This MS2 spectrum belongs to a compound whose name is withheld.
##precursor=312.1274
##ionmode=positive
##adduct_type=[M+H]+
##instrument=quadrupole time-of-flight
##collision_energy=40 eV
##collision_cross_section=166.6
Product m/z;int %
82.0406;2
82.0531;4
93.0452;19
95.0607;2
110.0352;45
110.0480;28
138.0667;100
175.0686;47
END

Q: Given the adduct [M+H]+, what is the neutral mass? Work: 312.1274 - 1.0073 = 311.1201 Da.
Formula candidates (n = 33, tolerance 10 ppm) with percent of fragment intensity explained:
C10H16F3N5O3 -1.3 ppm, 100%
C13H15F2N5O2 +2.4 ppm, 100%
C16H14FN5O +6.1 ppm, 100%
C12H17N5O5 -9.1 ppm, 100%
Equally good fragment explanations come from C13H15F2N5O2 and C12H17N5O5. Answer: C13H15F2N5O2, with +2.4 ppm error and RDBE 8.
Diagnostic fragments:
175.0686 C7H9F2N2O+, loss of C6H7N3O
138.0667 C6H8N3O+, loss of C7H8F2N2O
110.0352 C4H4N3O+, loss of C9H12F2N2O
93.0452 C5H5N2+, loss of C8H11F2N3O2
82.0531 C4H6N2+, loss of C9H10F2N3O2
Candidate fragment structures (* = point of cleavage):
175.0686 *Nc1cccc(OCC(F)F)n1
138.0667 *C(=O)Nc1cnn(CC)c1
110.0352 *C(=O)Nc1cnn(*)c1
93.0452 *c1cnn(CC)c1
The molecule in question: 1-[6-(2,2-difluoroethoxy)pyridin-2-yl]-3-(1-ethyl-1H-pyrazol-4-yl)urea (C13H15F2N5O2), SMILES CCn1cc(NC(=O)Nc2cccc(OCC(F)F)n2)cn1.
Closely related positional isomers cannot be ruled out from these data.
